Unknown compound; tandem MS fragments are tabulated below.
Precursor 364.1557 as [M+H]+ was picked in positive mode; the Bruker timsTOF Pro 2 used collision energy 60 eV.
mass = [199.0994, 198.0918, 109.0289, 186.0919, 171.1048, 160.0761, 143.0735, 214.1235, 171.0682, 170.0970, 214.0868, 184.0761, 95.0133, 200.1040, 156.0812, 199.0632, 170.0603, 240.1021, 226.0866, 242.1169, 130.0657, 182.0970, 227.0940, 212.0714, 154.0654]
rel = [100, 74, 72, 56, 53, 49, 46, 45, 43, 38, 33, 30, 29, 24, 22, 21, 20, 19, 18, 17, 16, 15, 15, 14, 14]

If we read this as [M+H]+, the neutral should be 364.1557 - 1.0073 = 363.1484 Da.
The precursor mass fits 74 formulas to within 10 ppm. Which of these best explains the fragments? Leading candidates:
C19H22FNO5 +0.6 ppm, 100%
C15H21N7O2S +1.9 ppm, 100%
C22H21NO4 +3.8 ppm, 100%
C12H20ClF2N9 -3.9 ppm, 87%
C19H25NO4S -5.5 ppm, 100%
Tied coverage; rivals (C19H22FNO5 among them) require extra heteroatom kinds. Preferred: C22H21NO4, +3.8 ppm, RDBE 13.
Reading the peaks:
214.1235 C14H16NO+, loss of C8H6O3
199.0994 C13H13NO+, loss of C9H9O3
198.0918 C13H12NO+, loss of C9H10O3
186.0919 C12H12NO+, loss of C10H10O3
160.0761 C10H10NO+, loss of C12H12O3
143.0735 C10H9N+, loss of C12H13O4
109.0289 C6H5O2+, loss of C16H17NO2
Each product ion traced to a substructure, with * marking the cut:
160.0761 *N1CCCc2cc(OC)ccc21
109.0289 *Cc1ccoc1C(*)=O
Result: 6-methoxy-1-[3-(phenoxymethyl)furan-2-carbonyl]-1,2,3,4-tetrahydroquinoline | C22H21NO4 | O=C(c1occc1COc1ccccc1)N1CCCc2cc(OC)ccc21
